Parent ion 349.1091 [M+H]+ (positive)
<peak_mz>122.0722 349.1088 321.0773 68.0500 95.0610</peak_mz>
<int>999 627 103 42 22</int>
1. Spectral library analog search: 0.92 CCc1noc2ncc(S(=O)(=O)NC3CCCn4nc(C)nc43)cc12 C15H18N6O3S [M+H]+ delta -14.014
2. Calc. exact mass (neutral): 348.1005
3. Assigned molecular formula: C14H16N6O3S
4. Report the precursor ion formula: C14H17N6O3S+
5. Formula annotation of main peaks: 321.0773 C12H13N6O3S+; 122.0722 C6H8N3+; 68.0500 C4H6N+
6. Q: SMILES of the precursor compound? c1c(S(=O)(=O)NC2CCCn3ncnc32)cnc2onc(CC)c12
7. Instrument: Bruker timsTOF Pro 2
8. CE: 20/40/60 eV combined
9. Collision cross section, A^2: 183.9
